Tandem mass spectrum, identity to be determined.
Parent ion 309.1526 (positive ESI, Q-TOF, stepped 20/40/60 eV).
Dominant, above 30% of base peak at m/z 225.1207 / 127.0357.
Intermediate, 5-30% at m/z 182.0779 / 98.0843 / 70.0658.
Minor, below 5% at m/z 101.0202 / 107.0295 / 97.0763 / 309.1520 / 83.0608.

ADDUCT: [M+H]+
NEUTRAL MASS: 308.1449
FORMULA: C15H18F2N4O
GROUPS: tertiary amine; benzene ring; piperazine; aryl fluoride
SMILES: c1(C2CN(Cc3cccc(F)c3F)CCN2C)nc(C)no1
NAME: 4-[(2,3-difluorophenyl)methyl]-1-methyl-2-(3-methyl-1,2,4-oxadiazol-5-yl)piperazine
